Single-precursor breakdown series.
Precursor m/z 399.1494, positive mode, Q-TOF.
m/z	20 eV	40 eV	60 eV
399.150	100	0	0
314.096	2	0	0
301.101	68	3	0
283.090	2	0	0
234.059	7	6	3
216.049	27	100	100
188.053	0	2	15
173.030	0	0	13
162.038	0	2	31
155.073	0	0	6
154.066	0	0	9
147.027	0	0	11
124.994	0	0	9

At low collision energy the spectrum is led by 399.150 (C20H23N4O3S+); at high energy, 216.049 (C12H10NOS+) takes over.
{"adduct": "[M+H]+", "fragments": "301.101 C16H17N2O2S+, 216.049 C12H10NOS+, 188.053 C11H10NS+", "formula": "C20H22N4O3S", "smiles": "CCc1nnc(C2CC(O)CN2C(=O)c2csc(CCc3ccccc3)n2)o1"}
